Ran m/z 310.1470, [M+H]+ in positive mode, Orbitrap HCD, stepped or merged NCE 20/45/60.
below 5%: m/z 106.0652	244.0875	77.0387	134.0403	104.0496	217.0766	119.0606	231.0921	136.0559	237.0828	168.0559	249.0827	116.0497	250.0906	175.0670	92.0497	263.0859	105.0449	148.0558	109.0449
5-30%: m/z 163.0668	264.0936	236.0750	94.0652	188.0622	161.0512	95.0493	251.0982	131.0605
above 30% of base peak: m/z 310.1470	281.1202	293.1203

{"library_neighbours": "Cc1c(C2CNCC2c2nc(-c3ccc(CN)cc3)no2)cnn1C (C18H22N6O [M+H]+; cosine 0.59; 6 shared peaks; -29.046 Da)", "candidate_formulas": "C17H16FN5 (+2.4 ppm), C10H24N5O2PS (+2.9 ppm), C9H17F6N5 (+2.9 ppm), C16H21ClFN3 (-3.5 ppm); 14 CHNOPSFCl formulas within 5 ppm", "formula": "C17H16FN5", "smiles": "c1cc(Nc2ncc(F)c(Nc3ccccc3)n2)ccc1CN"}
